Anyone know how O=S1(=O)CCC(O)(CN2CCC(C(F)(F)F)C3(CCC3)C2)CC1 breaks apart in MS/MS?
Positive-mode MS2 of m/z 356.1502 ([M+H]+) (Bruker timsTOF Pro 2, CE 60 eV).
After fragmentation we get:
77.0391 41 C6H5+
79.0549 57
80.0500 11 C5H6N+
81.0704 40 C6H9+
82.0654 15 C5H8N+
85.0457 11
91.0548 29
94.0657 22 C6H8N+
95.0295 28 C6H4F+
106.0654 13 C7H8N+
108.0813 16 C7H10N+
109.0453 47 C7H6F+
115.0359 100 C6H5F2+
115.0546 15
117.0702 15 C9H9+
127.0361 24
129.0514 24 C7H7F2+
135.0420 43 C6H6F3+
149.0576 11 C7H8F3+
212.1438 18
